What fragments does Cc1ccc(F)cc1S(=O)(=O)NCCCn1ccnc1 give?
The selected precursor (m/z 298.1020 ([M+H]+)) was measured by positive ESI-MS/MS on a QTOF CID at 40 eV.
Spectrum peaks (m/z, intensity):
109.0454 / 100, 173.0073 / 25, 69.0453 / 6, 96.0687 / 4, 202.0334 / 4, 83.0297 / 4, 137.0514 / 3
Collision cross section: 165.0
